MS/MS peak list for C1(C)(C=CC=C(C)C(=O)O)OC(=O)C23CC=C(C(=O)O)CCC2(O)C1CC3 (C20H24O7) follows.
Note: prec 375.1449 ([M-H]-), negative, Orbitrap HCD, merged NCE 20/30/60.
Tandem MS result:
# Mass	RA	Annotation
44.9976	100	CHO2-
59.0132	13	C2H3O2-
71.0132	7	C3H3O2-
89.0238	16
109.0652	17	C7H9O-
119.0343	7
153.0548	54	C8H9O3-
154.0627	14	C8H10O3-
179.0553	19
269.1536	12	C18H21O2-
287.1643	28	C18H23O3-
375.1463	12
